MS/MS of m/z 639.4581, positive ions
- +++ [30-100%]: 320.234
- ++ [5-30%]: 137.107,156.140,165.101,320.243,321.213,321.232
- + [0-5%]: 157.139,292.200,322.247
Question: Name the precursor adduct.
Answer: [2M+H]+
Question: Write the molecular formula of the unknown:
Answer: C18H29N3O2
Question: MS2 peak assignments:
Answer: 320.234 C18H30N3O2+, 165.101 C9H13N2O+, 156.140 C9H18NO+, 137.107 C8H13N2+
Question: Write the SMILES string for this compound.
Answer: CCn1nc(C)c(CC(=O)N2CCC(C3CCOCC3)C2)c1C
Question: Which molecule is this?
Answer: 2-(1-ethyl-3,5-dimethyl-1H-pyrazol-4-yl)-1-[3-(oxan-4-yl)pyrrolidin-1-yl]ethan-1-one
Question: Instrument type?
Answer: Bruker timsTOF Pro 2
Question: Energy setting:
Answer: 60 eV
Question: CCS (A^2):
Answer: 275.1
